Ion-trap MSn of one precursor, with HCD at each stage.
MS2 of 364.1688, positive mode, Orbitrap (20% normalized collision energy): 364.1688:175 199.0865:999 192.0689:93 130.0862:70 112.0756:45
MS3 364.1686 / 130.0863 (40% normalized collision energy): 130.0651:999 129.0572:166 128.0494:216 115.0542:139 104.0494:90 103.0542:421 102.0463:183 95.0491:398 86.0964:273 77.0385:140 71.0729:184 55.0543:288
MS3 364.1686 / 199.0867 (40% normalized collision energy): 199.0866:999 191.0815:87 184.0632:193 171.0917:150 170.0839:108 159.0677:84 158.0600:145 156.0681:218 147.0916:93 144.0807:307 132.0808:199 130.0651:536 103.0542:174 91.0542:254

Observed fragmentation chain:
C18H26N3O3S+, minus C6H15NO2S gives C12H11N2O+
Question: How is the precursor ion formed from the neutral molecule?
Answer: [M+H]+
Question: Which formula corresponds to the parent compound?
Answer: C18H25N3O3S
Question: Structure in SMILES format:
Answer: Cc1ccccc1-n1ncc(C(=O)N(C)CC(C)(C)S(C)(=O)=O)c1C
